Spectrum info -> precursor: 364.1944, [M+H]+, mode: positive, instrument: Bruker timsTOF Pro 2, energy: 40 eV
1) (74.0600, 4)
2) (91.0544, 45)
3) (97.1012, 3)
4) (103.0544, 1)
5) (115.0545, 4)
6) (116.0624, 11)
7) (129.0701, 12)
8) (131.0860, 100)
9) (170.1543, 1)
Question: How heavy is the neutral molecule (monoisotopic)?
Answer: 363.1868
Question: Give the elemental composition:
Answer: C20H29NO3S
Question: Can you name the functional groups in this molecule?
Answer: amide, sulfone, benzene ring
Question: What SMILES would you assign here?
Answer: CC1CCCCC1NC(=O)C(C)S(=O)(=O)Cc1ccccc1C1CC1
